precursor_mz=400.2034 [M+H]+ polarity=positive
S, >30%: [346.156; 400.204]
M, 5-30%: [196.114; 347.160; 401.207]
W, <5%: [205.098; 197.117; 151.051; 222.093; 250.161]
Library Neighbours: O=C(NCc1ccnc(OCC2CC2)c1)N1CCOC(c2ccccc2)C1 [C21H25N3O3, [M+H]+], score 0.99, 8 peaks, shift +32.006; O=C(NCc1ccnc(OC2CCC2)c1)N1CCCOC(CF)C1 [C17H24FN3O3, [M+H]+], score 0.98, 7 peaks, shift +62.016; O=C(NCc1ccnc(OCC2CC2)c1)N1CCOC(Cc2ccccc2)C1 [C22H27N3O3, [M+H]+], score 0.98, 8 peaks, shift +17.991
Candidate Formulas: C22H26FN3O3 (+0.8 ppm), C17H26F5N3O2 (+4.0 ppm), C19H30ClN3O4 (+9.1 ppm); 79 CHNOPSFCl formulas within 10 ppm
Formula: C22H26FN3O3
Fragments: 346.156 C18H21FN3O3+; 196.114 C11H15FNO+
Groups: urea; benzene ring; pyridine; morpholine; aryl fluoride
Smiles: Cc1cc(C2CN(C(=O)NCc3ccnc(OCC4CC4)c3)CCO2)ccc1F
Name: N-{[2-(cyclopropylmethoxy)pyridin-4-yl]methyl}-2-(4-fluoro-3-methylphenyl)morpholine-4-carboxamide
Instrument: Bruker timsTOF Pro 2
Collision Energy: 20 eV
Ccs: 201.9
